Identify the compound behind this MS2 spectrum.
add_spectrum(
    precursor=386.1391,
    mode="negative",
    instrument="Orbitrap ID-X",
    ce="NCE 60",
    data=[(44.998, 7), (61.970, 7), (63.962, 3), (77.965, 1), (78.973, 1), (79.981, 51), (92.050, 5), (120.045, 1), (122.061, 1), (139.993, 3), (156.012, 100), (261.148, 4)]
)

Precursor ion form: [M+HCOO]-
Provide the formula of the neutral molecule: C15H23N3O4S
Into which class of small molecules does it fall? Benzenesulfonamides
Groups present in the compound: amide, methoxy, tertiary amine, sulfonamide, benzene ring, pyrrolidine
Annotated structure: CCN1CCCC1CNC(=O)c1cc(S(N)(=O)=O)ccc1OC
Name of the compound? Levosulpiride
